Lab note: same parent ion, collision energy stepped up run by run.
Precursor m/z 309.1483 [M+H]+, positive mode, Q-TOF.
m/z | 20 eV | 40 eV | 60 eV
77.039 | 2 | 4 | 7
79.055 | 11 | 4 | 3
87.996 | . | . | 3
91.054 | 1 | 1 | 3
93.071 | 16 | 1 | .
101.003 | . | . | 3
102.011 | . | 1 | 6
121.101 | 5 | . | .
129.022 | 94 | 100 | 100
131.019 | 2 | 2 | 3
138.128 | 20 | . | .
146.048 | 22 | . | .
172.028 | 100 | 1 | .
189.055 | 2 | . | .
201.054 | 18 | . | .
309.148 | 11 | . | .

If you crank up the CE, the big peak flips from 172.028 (C6H7ClN3O+) to 129.022 (C5H6ClN2+).
Fragments	201.054 C7H10ClN4O+; 172.028 C6H7ClN3O+; 146.048 C5H9ClN3+; 138.128 C9H16N+; 129.022 C5H6ClN2+; 93.071 C7H9+; 79.055 C6H7+
Formula	C15H21ClN4O
Smiles	Cn1cc(Cl)c(CNC(=O)N2CC(C3CC3)C2C2CC2)n1
